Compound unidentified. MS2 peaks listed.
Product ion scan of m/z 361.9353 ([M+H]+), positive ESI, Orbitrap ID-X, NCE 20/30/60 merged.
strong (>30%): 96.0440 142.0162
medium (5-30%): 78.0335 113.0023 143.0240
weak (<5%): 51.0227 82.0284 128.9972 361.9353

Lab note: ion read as [M+H]+, so M = 361.9353 - 1.0073 = 360.9280 Da.
The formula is C11H9BrClN3O2S (-2.0 ppm, RDBE 8).
MS2 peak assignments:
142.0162 C5H5ClN3+, loss of C6H5BrO2S
78.0335 C5H4N+, loss of C6H6BrClN2O2S
The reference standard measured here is 4-bromo-N'-(6-chloro-2-pyridinyl)benzenesulfonohydrazide, C11H9BrClN3O2S, O=S(=O)(NNc1cccc(Cl)n1)c1ccc(Br)cc1.
